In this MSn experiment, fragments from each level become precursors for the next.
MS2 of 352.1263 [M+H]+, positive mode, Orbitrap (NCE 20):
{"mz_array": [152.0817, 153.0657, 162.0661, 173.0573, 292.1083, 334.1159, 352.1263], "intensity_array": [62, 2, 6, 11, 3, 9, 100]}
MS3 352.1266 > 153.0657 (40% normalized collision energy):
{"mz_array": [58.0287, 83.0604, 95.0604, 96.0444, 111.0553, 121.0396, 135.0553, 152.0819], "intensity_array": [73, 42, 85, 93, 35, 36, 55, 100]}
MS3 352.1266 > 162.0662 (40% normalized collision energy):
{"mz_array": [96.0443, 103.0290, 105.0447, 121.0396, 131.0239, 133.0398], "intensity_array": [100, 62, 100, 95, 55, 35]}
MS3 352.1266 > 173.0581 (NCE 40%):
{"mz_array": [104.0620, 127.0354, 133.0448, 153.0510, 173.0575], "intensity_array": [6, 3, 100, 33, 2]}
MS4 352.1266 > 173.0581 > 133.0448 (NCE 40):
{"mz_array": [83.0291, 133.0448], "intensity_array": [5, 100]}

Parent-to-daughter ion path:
C17H17F3N3O2+ -(C9H9F3O)-> C8H8N3O+
C17H17F3N3O2+ -(C8H9N3O2)-> C9H8F3+ -(F2H2)-> C9H6F+
FORMULA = C17H16F3N3O2
SMILES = CNC(=O)c1ccc(NC(=O)C(C)c2ccc(C(F)(F)F)cc2)nc1
